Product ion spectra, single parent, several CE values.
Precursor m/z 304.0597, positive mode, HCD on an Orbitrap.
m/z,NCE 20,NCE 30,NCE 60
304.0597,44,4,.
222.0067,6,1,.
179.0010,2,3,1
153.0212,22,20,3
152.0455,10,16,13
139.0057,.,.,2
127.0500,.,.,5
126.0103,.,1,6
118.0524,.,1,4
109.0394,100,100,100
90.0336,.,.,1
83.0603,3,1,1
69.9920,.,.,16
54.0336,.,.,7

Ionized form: [M+H]+. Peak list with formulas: 153.0212 C7H6ClN2+; 109.0394 C5H5N2O+. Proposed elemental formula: C13H10ClN5O2. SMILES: n1(C)nccc1C(=O)Nc1nnc(-c2ccccc2Cl)o1.
